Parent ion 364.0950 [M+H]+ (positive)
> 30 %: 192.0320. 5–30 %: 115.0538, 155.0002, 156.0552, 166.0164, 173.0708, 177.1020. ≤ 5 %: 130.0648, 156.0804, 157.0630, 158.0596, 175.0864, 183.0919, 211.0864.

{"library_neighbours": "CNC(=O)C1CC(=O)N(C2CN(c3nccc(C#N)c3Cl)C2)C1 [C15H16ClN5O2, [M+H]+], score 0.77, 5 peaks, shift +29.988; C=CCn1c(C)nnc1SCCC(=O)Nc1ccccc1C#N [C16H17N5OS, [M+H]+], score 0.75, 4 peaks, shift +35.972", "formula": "C19H14ClN5O", "fragments": "211.0864 C13H11N2O+; 192.0320 C9H7ClN3+; 173.0708 C10H9N2O+; 166.0164 C7H5ClN3+; 156.0552 C9H6N3+", "smiles": "n1cc(C#N)cc(Cl)c1N1CC(n2nc(-c3ccccc3)ccc2=O)C1", "instrument": "Orbitrap ID-X", "collision_energy": "NCE 60%"}
